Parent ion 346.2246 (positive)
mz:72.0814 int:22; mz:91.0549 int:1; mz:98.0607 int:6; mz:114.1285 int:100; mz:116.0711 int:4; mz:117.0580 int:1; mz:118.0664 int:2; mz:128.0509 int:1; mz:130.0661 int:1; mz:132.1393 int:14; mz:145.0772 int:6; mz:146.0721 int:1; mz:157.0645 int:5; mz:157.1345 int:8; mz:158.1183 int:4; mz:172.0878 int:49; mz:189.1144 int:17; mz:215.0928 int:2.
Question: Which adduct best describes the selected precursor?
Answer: [M+H]+
Question: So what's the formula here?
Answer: C18H27N5O2
Question: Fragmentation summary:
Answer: 172.0878 C10H10N3+; 114.1285 C7H16N+; 72.0814 C4H10N+
Question: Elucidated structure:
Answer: CC(NC(=O)N(CC(C)(C)O)C(C)C)c1cccc(-n2cncn2)c1
Question: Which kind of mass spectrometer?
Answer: Bruker timsTOF Pro 2
Question: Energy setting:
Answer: 40 eV
Question: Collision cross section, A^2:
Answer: 178.7
